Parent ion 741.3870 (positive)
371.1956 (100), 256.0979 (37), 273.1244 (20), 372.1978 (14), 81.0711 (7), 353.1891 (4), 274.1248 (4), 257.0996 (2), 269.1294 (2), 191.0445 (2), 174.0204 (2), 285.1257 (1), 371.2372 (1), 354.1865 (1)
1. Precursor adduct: [2M+H]+
2. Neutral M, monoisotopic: 370.1893
3. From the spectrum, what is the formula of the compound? C21H26N2O4
4. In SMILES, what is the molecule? c12ccc(C(=O)NCCC3CCCO3)cc1C(=O)N(C1CCCCC1)C2=O
5. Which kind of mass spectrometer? Bruker timsTOF Pro 2
6. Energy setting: 60 eV
7. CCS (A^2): 267.8
